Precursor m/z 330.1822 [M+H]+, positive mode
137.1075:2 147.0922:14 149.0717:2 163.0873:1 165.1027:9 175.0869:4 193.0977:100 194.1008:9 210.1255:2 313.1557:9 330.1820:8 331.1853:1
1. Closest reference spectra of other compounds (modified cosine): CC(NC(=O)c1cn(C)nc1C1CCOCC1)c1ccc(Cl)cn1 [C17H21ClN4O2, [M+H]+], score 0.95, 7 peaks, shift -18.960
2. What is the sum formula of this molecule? C18H23N3O3
3. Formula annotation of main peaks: 313.1557 C18H21N2O3+, 193.0977 C10H13N2O2+, 175.0869 C10H11N2O+, 165.1027 C9H13N2O+, 147.0922 C9H11N2+
4. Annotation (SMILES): C(O)C(NC(=O)c1cn(C)nc1C1CCOCC1)c1ccccc1
5. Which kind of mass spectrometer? Bruker timsTOF Pro 2
6. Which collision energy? 20 eV
7. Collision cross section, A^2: 178.0
